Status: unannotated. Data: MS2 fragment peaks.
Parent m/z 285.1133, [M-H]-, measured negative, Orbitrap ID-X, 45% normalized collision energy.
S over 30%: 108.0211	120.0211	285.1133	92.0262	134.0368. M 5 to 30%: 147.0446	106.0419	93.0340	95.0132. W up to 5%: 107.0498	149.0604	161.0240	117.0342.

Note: [M-H]- assumed; M = 285.1133 + 1.0073 = 286.1206 Da.
Formula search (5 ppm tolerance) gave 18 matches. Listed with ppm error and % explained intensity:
C17H18O4 +0.2 ppm, 100%
C10H18N6O2S -2.2 ppm, 100%
C12H19ClN4O2 +3.2 ppm, 100%
C14H19FO5 -3.8 ppm, 99%
C11H19N4O3P +3.8 ppm, 100%
Candidate C17H18O4 preferred (+0.2 ppm, RDBE 9); candidates such as C10H18N6O2S achieve the same coverage only with more heteroatom kinds.
What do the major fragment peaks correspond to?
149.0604 C9H9O2-, loss of C8H8O2
147.0446 C9H7O2-, loss of C8H10O2
134.0368 C8H6O2-, loss of C9H11O2
120.0211 C7H4O2-, loss of C10H13O2
107.0498 C7H7O-, loss of C10H10O3
106.0419 C7H6O-, loss of C10H11O3
93.0340 C6H5O-, loss of C11H12O3
92.0262 C6H4O-, loss of C11H13O3
Substructures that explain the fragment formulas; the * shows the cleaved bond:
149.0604 *CCC(=O)c1ccc(O)cc1
147.0446 *CCC(=O)c1ccc(O)cc1
134.0368 *CC(=O)c1ccc(O)cc1
120.0211 *C(=O)c1ccc(O)cc1
Any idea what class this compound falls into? Phenylpropanoids and polyketides > Linear 1,3-diarylpropanoids
Solution: Cochinchinenin A (C17H18O4), SMILES COc1cccc(OC)c1CCC(=O)c1ccc(O)cc1.
